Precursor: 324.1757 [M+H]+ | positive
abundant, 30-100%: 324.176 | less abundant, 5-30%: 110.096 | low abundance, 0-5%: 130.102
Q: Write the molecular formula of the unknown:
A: C21H22FNO
Q: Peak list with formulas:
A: 110.096 C7H12N+
Q: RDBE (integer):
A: 11
Q: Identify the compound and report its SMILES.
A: O=C(Cc1ccc(-c2ccccc2)cc1)N1C2CCC1CC(F)C2
Q: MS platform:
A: Orbitrap ID-X
Q: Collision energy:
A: NCE 20
